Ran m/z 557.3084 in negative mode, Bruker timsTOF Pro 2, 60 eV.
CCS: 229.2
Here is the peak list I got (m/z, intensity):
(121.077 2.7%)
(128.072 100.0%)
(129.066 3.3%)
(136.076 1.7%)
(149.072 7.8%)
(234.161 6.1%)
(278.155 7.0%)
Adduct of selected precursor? [2M-H]-. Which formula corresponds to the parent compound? C14H21N3O3. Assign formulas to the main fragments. 234.161 C13H20N3O-; 149.072 C8H9N2O-; 128.072 C6H10NO2-. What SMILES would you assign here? Cc1nn(C)cc1CCC(=O)N1CCCCC1C(=O)O.
